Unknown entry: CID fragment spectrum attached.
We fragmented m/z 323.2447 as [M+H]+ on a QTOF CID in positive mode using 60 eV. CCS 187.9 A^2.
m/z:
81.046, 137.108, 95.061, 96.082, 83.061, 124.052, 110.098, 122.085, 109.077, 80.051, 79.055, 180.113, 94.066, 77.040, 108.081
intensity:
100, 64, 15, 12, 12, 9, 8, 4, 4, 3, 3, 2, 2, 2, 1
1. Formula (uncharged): C17H30N4O2
2. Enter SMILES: CC(C)Cn1ccnc1CNC(=O)NC1CC(C)(C)OC1(C)C
